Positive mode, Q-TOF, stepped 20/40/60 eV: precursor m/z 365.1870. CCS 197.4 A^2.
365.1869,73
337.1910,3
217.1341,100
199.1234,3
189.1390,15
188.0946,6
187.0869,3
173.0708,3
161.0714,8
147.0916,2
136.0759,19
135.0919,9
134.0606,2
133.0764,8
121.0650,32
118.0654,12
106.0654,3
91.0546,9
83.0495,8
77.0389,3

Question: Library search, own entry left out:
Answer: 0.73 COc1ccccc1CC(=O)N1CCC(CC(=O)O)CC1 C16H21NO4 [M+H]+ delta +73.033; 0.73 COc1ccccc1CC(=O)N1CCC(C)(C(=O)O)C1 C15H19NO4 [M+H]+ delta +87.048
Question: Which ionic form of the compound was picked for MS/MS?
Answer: [M+H]+
Question: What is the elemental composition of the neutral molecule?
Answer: C22H24N2O3
Question: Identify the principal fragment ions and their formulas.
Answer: 217.1341 C13H17N2O+, 189.1390 C12H17N2+, 136.0759 C8H10NO+, 135.0919 C8H11N2+, 121.0650 C8H9O+, 118.0654 C8H8N+, 91.0546 C7H7+, 83.0495 C5H7O+
Question: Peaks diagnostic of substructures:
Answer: 91.0546 = benzyl/tropylium
Question: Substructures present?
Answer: amide, methoxy, benzene ring
Question: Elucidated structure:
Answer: COc1cccc(CC(=O)N2CCc3ccc(NC(=O)C4(C)CC4)cc32)c1
